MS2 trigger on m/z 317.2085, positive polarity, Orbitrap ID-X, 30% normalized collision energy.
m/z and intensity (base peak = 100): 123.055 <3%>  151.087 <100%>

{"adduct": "[M+H]+", "formula": "C16H24N6O", "fragments": "151.087 C8H11N2O+", "smiles": "n1(CC)nc(C)c(C(=O)N2CCCC(Cn3ccnn3)C2)c1C"}
